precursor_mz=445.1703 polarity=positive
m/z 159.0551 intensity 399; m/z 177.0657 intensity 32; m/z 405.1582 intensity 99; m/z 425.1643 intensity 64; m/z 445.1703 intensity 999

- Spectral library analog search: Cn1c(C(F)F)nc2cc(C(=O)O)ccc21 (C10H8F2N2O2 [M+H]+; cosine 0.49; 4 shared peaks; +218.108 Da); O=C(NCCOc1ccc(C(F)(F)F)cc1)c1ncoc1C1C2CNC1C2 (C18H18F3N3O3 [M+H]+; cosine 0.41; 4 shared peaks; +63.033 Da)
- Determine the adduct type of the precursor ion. [M+H]+
- So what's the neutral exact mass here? 444.1634
- Neutral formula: C20H19F3N8O
- Functional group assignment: amide; benzene ring; pyrazole; trifluoromethyl
- Elucidated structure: Cn1nc(C(=O)N2CCCN(c3ccc4nnc(C(F)(F)F)n4n3)CC2)c2ccccc21
- Which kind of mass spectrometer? Orbitrap ID-X
- Collision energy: NCE 20%
